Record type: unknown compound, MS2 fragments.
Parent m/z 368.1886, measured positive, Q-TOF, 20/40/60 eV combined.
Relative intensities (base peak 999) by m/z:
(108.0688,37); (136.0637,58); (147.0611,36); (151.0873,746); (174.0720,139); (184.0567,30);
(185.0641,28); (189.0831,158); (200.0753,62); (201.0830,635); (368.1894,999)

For [M+H]+ the neutral molecule weighs 368.1886 - 1.0073 = 367.1813.
Elemental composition C20H22FN5O (+1.3 ppm, RDBE 12), picked from 49 formulas within 10 ppm.
Peak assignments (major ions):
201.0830 C12H10FN2+, loss of C8H13N3O
200.0753 C12H9FN2+, loss of C8H14N3O
189.0831 C11H10FN2+, loss of C9H13N3O
184.0567 C12H7FN+, loss of C8H16N4O
174.0720 C11H9FN+, loss of C9H14N4O
151.0873 C8H11N2O+, loss of C12H12FN3
Substructure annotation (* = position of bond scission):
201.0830 *CCc1c(C*)ncn1-c1ccc(F)cc1
200.0753 *CCc1c(C*)ncn1-c1ccc(F)cc1
151.0873 *C(=O)c1cc(C(C)C)n(C)n1
Annotation: c1cc(-n2cnc3c2CCN(C(=O)c2cc(C(C)C)n(C)n2)C3)ccc1F, C20H22FN5O
